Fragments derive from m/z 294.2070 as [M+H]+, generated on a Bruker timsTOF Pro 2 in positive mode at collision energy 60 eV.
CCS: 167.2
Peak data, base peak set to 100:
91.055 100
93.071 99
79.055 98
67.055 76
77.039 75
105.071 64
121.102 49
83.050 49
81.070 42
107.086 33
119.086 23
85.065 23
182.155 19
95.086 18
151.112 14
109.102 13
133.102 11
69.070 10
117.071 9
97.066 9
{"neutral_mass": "293.1991", "formula": "C17H27NO3", "smiles": "O=C(C1CCCOC1)N1CC2(CCOCC2)C2CCCC21"}
